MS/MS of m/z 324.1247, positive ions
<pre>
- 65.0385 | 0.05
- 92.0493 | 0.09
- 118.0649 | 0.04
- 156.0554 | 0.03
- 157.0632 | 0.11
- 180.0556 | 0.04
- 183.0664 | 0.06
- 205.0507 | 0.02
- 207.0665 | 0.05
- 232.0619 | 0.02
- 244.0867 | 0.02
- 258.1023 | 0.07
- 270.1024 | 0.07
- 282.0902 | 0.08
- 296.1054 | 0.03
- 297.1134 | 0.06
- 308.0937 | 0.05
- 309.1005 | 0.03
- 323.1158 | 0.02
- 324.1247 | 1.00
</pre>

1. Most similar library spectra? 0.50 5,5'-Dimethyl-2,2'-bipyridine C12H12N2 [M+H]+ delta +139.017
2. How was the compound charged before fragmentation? [M+H]+
3. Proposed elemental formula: C20H13N5
4. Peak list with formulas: 297.1134 C19H13N4+, 282.0902 C18H10N4+, 270.1024 C18H12N3+
5. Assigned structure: Cc1ccc(-c2c(C#N)c(N)n3c(nc4ccccc43)c2C#N)cc1
6. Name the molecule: iFSP1
7. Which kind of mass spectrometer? Orbitrap ID-X
8. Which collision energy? stepped or merged NCE 15/20/60
